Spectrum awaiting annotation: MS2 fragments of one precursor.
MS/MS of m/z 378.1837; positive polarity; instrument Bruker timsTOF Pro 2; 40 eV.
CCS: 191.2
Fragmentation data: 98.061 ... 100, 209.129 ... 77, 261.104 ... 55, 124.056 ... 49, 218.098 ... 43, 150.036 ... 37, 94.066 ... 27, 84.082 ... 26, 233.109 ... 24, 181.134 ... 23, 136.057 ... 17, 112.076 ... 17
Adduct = [M+H]+
Neutral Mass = 377.1751
Precursor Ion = C19H25FN3O4+
Fragments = 261.104 C14H14FN2O2+, 124.056 C7H7FN+, 98.061 C5H8NO+
Formula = C19H24FN3O4
Rdbe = 9
Groups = carboxylic acid, amide, urea, benzene ring, piperidine, pyrrolidine, aryl fluoride
Smiles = O=C(NC(C(=O)O)c1ccccc1F)C1CCCN(C(=O)N2CCCC2)C1
